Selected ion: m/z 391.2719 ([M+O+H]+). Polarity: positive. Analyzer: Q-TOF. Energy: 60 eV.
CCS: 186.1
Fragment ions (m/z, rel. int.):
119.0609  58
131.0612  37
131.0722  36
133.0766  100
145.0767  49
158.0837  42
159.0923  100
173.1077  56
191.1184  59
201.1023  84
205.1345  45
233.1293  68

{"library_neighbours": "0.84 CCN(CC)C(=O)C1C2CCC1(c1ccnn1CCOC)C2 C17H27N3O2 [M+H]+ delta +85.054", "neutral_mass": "374.2682", "formula": "C21H34N4O2", "fragments": "233.1293 C13H17N2O2+, 201.1023 C12H13N2O+, 191.1184 C11H15N2O+, 173.1077 C11H13N2+, 159.0923 C10H11N2+, 145.0767 C9H9N2+, 133.0766 C8H9N2+, 119.0609 C7H7N2+", "rdbe": "7", "smiles": "C1CCCN1C(C)(C)CNC(=O)C1C2CCC1(c1ccnn1CCOC)C2"}
